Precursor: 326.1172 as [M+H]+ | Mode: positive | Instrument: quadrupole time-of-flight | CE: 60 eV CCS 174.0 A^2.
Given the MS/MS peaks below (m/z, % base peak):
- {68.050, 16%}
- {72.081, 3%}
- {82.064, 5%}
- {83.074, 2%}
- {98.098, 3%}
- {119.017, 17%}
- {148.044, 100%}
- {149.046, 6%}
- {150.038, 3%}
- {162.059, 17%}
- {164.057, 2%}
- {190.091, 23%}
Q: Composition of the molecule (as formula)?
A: C14H19N3O4S
Q: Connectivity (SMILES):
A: CCCN(Cc1nc(-c2ccoc2)no1)C1CCS(=O)(=O)C1
